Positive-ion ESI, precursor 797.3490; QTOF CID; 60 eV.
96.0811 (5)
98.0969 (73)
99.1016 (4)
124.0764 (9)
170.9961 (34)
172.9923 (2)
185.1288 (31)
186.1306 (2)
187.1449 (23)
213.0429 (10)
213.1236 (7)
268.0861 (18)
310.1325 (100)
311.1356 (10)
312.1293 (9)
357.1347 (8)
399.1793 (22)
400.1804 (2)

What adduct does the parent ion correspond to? [2M+H]+
If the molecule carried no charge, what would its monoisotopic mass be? 398.1721
Provide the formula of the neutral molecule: C18H27ClN4O4
Formula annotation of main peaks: 310.1325 C15H21ClN3O2+, 187.1449 C9H19N2O2+, 185.1288 C9H17N2O2+, 170.9961 C6H4ClN2O2+, 98.0969 C6H12N+
functional_groups: carboxylic acid; tertiary amine; urea; pyridine; aryl chloride
Name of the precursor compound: 2-[(1-{[5-chloro-2-(propan-2-yloxy)pyridin-3-yl]carbamoyl}azepan-4-yl)(methyl)amino]acetic acid
Output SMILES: CC(C)Oc1ncc(Cl)cc1NC(=O)N1CCCC(N(C)CC(=O)O)CC1
